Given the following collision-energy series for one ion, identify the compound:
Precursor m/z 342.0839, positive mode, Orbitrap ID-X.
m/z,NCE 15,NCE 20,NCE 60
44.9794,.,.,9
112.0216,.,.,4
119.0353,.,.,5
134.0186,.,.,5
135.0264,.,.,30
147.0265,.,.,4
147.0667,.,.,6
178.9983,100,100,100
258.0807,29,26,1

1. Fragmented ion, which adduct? [M+H]+
2. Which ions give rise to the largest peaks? 258.0807 C12H12N5S+, 178.9983 C9H7S2+
3. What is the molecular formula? C16H15N5S2
4. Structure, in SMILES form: c1ccc(C(Nc2ncnc3c2ncn3CC)c2cccs2)s1
